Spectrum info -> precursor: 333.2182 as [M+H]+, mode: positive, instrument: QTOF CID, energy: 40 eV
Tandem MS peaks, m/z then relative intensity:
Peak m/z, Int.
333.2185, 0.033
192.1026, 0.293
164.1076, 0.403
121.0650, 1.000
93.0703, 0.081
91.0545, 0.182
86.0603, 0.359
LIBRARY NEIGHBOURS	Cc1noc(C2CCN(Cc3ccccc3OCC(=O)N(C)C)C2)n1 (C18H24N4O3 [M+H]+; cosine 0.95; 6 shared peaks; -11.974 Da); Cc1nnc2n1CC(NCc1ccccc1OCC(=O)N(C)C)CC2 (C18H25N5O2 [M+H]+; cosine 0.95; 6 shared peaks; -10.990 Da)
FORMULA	C19H28N2O3
DIAGNOSTIC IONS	91.0545 = benzyl/tropylium
SMILES	CN(C)C(=O)COc1ccccc1CN1CCOC2(CCCC2)C1
